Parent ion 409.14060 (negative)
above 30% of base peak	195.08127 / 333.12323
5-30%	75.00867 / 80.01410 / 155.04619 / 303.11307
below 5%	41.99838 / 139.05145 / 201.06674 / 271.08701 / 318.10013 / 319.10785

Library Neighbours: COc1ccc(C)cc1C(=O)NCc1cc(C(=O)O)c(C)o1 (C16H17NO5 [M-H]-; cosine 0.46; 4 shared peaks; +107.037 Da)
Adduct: [M-H]-
Formula: C22H22N2O6
Fragments: 333.12323 C20H17N2O3-; 319.10785 C19H15N2O3-; 303.11307 C19H15N2O2-; 195.08127 C14H11O-; 155.04619 C6H7N2O3-; 75.00867 C2H3O3-
Groups: carboxylic acid; methoxy; benzene ring; pyrimidine
Smiles: COc1cc(OC)nc(OC(C(=O)O)C(OC)(c2ccccc2)c2ccccc2)n1
Name: Darusentan
Instrument: Orbitrap ID-X
Collision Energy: NCE 20
